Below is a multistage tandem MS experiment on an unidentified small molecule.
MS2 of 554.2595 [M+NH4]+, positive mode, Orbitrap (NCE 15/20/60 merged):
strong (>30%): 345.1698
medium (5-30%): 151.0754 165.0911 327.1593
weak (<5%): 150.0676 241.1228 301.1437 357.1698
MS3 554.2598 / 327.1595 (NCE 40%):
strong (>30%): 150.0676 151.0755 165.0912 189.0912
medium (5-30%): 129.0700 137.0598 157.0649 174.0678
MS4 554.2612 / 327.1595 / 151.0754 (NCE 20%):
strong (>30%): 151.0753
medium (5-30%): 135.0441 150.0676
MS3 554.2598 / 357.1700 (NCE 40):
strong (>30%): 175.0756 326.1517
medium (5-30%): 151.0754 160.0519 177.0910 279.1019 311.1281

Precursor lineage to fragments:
C27H40NO11+, minus C7H17NO7 gives C20H23O4+, minus C11H12O2 gives C9H11O2+
C27H40NO11+, minus C6H15NO6 gives C21H25O5+
{"formula": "C27H36O11", "class": "Phenylpropanoids and polyketides > 2-arylbenzofuran flavonoids", "smiles": "COc1ccc(C2Oc3c(OC)cc(CCCO)cc3C2COC2OC(CO)C(O)C(O)C2O)cc1OC", "name": "[2-(3,4-Dimethoxyphenyl)-5-(3-hydroxypropyl)-7-methoxy-2,3-dihydro-1-benzofuran-3-yl]methyl hexopyranoside"}
